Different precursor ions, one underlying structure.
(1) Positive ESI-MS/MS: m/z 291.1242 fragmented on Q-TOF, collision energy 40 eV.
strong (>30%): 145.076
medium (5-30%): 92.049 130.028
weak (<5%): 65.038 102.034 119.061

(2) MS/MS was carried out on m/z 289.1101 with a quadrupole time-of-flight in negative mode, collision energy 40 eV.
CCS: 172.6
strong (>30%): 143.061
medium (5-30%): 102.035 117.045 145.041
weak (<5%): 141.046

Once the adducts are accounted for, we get 290.1169 from 291.1242 as [M+H]+, 290.1174 from 289.1101 as [M-H]-.
Q: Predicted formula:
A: C17H14N4O
Q: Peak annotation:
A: from the [M-H]- precursor, 145.041 C8H5N2O-, 143.061 C9H7N2-, 117.045 C7H5N2-, 102.035 C7H4N-
Q: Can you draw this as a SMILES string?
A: CC(NC(=O)c1ccc(C#N)cc1)c1nc2ccccc2[nH]1
